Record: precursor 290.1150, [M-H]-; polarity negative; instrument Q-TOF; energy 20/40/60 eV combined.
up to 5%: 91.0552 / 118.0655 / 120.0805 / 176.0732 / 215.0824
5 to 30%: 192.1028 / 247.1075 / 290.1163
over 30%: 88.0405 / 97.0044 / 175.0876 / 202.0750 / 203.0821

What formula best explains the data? C14H17N3O4. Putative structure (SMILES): COCc1nn(CC(=O)NCc2ccccc2C)c(=O)o1.
